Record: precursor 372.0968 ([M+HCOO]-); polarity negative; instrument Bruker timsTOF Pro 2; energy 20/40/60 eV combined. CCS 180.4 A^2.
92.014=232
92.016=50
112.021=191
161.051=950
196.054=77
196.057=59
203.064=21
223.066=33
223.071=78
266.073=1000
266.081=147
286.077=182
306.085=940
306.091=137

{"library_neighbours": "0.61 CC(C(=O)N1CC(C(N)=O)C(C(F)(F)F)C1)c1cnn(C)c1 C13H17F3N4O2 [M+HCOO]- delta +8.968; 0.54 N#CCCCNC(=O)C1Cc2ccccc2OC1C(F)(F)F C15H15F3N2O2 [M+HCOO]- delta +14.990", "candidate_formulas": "C12H14FN5O5 (+2.1 ppm), C15H13F4N3O (-2.7 ppm), C10H22ClN5OS2 (+9.7 ppm), C14H17NO8 (+9.7 ppm); 59 CHNOPSFCl formulas within 10 ppm", "formula": "C15H13F4N3O", "smiles": "NC(=O)C1CN(c2ccc3ccc(F)cc3n2)CC1C(F)(F)F"}
